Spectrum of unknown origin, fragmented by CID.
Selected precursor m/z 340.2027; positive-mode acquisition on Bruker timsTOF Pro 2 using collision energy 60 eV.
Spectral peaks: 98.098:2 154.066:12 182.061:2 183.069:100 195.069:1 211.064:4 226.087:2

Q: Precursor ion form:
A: [M+H]+
Q: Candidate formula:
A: C20H25N3O2
Q: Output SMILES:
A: COc1ccc(Nc2ccccc2C(=O)N2CCC(CN)CC2)cc1
Q: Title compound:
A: N-{2-[4-(aminomethyl)piperidine-1-carbonyl]phenyl}-4-methoxyaniline
